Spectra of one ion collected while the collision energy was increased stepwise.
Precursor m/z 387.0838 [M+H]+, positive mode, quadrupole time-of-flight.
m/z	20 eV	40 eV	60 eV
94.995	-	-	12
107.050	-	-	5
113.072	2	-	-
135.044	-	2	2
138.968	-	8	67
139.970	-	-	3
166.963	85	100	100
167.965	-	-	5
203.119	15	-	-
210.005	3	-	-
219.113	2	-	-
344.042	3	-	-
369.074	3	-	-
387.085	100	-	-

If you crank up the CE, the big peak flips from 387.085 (C19H19N2O3S2+) to 166.963 (C7H3OS2+).
MS2 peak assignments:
203.119 C12H15N2O+; 166.963 C7H3OS2+; 138.968 C6H3S2+
Empirical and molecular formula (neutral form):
C19H18N2O3S2
Structure, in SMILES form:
C(c1ccc(C(=O)O)cc1)N1CCN(C(=O)c2cc3sccc3s2)CC1
Which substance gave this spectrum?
4-[(4-{thieno[3,2-b]thiophene-2-carbonyl}piperazin-1-yl)methyl]benzoic acid
